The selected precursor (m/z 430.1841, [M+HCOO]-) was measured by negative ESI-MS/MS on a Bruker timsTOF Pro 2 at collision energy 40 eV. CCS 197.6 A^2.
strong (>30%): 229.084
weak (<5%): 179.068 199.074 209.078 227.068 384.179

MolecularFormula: C20H26F3NO3
Which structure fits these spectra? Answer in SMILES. O=C(CCC1CCOC1)NCC1(c2cccc(C(F)(F)F)c2)CCOCC1
